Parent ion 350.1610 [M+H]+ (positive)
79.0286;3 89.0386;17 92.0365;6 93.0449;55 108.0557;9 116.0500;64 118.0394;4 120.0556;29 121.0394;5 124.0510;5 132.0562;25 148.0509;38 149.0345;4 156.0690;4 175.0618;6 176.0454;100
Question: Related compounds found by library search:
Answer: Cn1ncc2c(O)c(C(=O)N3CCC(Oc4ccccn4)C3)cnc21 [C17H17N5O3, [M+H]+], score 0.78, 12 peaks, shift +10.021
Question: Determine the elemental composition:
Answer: C19H19N5O2
Question: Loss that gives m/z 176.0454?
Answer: C11H14N2
Question: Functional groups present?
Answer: amide; nitrile; benzene ring; pyridine; pyrazole
Question: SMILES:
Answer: CC(C)N(Cc1ccc(C#N)cc1)C(=O)c1cnc2c(cnn2C)c1O
Question: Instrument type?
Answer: Bruker timsTOF Pro 2
Question: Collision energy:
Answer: 60 eV
Question: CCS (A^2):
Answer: 186.7
